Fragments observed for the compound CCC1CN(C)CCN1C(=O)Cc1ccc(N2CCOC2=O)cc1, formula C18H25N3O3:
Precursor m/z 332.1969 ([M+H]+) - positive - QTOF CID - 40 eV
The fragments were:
261.123 5 C14H17N2O3+
247.109 6 C13H15N2O3+
176.071 55 C10H10NO2+
132.081 50 C9H10N+
129.139 100 C7H17N2+
127.123 8 C7H15N2+
112.113 10 C7H14N+
98.084 5 C5H10N2+
87.092 2 C4H11N2+
86.097 21 C5H12N+
Ion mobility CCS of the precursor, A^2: 175.2
